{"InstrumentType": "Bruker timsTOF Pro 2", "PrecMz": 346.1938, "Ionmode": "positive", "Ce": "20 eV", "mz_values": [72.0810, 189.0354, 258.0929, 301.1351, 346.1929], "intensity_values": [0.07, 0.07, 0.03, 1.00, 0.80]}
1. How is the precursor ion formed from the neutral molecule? [M+H]+
2. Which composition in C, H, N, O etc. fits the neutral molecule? C19H24FN3O2
3. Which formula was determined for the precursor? C19H25FN3O2+
4. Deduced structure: CN(C)CCN1CCN(C(=O)c2ccc(-c3ccc(F)cc3)o2)CC1
5. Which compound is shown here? (2-{4-[5-(4-fluorophenyl)furan-2-carbonyl]piperazin-1-yl}ethyl)dimethylamine
